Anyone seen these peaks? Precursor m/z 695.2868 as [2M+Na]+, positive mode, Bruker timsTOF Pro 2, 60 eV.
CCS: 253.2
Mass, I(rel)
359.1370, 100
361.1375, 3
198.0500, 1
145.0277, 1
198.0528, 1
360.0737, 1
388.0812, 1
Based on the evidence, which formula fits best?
C20H20N2O3
Main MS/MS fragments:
359.1370 C20H20N2NaO3+
How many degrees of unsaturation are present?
12
Suggested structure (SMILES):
CCC(=O)Nc1ccccc1CN(C)C(=O)c1cc2ccccc2o1
Annotated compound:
N-methyl-N-[(2-propanamidophenyl)methyl]-1-benzofuran-2-carboxamide
